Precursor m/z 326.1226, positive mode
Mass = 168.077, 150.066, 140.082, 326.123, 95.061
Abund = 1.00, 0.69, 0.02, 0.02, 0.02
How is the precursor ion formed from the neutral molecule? [M+H]+. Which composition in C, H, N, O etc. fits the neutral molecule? C14H14F3N5O. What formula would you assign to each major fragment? 150.066 C7H8N3O+. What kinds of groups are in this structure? amide; pyridine; trifluoromethyl. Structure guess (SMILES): O=C(c1cnc(N(C)C)cn1)N(CC(F)(F)F)c1ccccn1. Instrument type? Orbitrap ID-X. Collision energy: 15% (normalized).
